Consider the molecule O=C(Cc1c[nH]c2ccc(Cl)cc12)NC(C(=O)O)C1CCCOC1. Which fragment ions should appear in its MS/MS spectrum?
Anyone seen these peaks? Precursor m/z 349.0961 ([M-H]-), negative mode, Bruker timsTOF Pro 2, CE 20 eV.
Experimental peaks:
above 30% of base peak: [158.0824 / 190.0068 / 349.0962]
5-30%: [305.1078]
